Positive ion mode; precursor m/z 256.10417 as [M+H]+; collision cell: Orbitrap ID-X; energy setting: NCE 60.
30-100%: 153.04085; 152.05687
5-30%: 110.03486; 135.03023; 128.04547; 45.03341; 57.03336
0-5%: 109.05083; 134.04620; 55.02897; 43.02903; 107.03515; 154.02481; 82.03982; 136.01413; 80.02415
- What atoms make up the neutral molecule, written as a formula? C9H13N5O4
- Assign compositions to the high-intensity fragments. 152.05687 C5H6N5O+; 135.03023 C5H3N4O+; 109.05083 C4H5N4+; 57.03336 C3H5O+; 45.03341 C2H5O+
- Anyone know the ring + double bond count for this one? 6
- What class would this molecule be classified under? Imidazopyrimidines / Purines and purine derivatives
- Predicted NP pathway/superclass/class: Alkaloids; Pseudoalkaloids
- Give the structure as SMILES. Nc1nc(=O)c2ncn(COC(CO)CO)c2[nH]1
- Name: Ganciclovir
- Organisms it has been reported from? Homo sapiens, Acremonium persicinum
